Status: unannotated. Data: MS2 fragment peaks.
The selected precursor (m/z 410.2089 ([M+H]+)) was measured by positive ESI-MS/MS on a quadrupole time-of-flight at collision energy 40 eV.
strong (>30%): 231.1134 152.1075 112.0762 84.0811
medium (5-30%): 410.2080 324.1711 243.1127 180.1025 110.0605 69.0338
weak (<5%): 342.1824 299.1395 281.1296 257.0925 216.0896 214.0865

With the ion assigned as [M+H]+, the free molecule has mass 410.2089 - 1.0073 = 409.2016.
At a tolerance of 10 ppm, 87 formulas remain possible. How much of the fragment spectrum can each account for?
C20H28FN3O5 +0.8 ppm, 93%
C16H27N9O2S +1.9 ppm, 96%
C14H32N7O3PS -2.1 ppm, 80%
C15H29ClFN7O3 +2.9 ppm, 80%
C23H27N3O4 +3.6 ppm, 100%
Note: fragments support C23H27N3O4 best. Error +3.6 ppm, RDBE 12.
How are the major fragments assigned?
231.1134 C13H15N2O2+, loss of C10H13NO2
180.1025 C10H14NO2+, loss of C13H14N2O2
152.1075 C9H14NO+, loss of C14H14N2O3
112.0762 C6H10NO+, loss of C17H18N2O3
84.0811 C5H10N+, loss of C18H18N2O4; tetrahydropyridinium (piperidine type)
Which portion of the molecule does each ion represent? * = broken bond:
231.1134 *Nc1cccc(-c2cc(OC)cc(OC)c2)n1
180.1025 *C(=O)C1CCCN(C(=O)C2CC2)C1
152.1075 *C1CCCN(C(=O)C2CC2)C1
84.0811 *C1CCCN(*)C1
Structure: COc1cc(OC)cc(-c2cccc(NC(=O)C3CCCN(C(=O)C4CC4)C3)n2)c1 (C23H27N3O4).
